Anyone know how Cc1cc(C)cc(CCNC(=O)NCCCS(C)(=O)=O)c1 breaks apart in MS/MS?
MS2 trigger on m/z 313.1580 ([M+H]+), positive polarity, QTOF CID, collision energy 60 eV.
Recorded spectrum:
Big peaks: 78.9851, 91.0547, 105.0704, 115.0545, 117.0702, 121.0322, 131.0863, 133.1019
Collision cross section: 168.4
